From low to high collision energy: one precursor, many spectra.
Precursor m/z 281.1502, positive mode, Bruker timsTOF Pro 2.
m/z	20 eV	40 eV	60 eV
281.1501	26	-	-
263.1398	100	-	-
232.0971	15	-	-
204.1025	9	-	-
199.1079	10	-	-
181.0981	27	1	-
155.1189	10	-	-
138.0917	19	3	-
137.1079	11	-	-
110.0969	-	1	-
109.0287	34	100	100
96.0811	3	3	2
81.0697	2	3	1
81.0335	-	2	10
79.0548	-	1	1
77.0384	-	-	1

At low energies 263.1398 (C14H19N2O3+) dominates the spectrum; 109.0287 (C6H5O2+) does so at high energies.
- Which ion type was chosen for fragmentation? [M+H]+
- Formula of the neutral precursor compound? C14H20N2O4
- Inferred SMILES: CNC(=O)CC1(O)CCCN(C(=O)c2occc2C)C1
